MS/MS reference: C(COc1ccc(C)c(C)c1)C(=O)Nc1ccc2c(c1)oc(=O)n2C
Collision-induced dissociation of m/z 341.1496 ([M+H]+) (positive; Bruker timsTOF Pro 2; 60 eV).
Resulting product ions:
77.039 27
79.054 32
91.054 17
92.050 40
95.061 9
103.054 20
105.070 100
107.086 12
119.061 20
121.075 10
135.081 10
149.048 10
150.046 12
163.051 93
165.066 10
177.067 9
Ion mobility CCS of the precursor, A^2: 192.4
